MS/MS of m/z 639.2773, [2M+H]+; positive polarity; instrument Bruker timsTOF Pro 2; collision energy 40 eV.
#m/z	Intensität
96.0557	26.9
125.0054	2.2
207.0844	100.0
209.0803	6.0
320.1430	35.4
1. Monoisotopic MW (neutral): 319.1354
2. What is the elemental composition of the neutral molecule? C16H21N3O2S
3. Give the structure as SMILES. Cn1ncc(CS(=O)(=O)c2ccc(C3CCCCC3)cc2)n1
